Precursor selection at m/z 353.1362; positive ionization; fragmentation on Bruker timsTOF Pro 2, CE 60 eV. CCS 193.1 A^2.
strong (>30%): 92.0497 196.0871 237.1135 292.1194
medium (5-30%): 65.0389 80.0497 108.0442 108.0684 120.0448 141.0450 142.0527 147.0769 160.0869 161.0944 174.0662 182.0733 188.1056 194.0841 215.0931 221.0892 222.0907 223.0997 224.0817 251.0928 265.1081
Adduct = [M+H]+
Formula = C17H16N6O3
Smiles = Cc1cc(C)n(-c2ccc(NC(=O)c3cc([N+](=O)[O-])cnc3C)cn2)n1
